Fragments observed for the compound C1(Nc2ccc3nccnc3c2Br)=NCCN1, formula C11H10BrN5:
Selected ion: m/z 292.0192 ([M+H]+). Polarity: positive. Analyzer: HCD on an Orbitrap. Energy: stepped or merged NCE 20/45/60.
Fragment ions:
44.049: 0.13 = C2H6N+ / 144.055: 0.03 = C8H6N3+ / 156.055: 0.06 / 158.071: 0.06 / 170.058: 0.03 = C9H6N4+ / 170.071: 0.05 / 171.066: 0.06 = C9H7N4+ / 212.093: 0.40 = C11H10N5+ / 213.101: 0.03 = C11H11N5+ / 248.976: 0.08 = C9H6BrN4+ / 249.997: 0.03 / 292.019: 1.00 = C11H11BrN5+
